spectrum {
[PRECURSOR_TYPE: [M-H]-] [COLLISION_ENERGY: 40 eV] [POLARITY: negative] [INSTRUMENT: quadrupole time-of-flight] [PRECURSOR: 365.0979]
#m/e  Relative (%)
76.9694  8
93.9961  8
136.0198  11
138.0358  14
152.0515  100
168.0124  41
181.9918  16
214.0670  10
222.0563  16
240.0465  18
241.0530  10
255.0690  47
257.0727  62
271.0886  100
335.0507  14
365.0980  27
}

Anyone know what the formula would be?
C17H19FN2O4S
Which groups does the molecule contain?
amide, methoxy, aniline nitrogen, sulfonamide, benzene ring, aryl fluoride
Assigned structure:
c1cc(CN(C)C(=O)c2ccccc2NS(C)(=O)=O)cc(F)c1OC
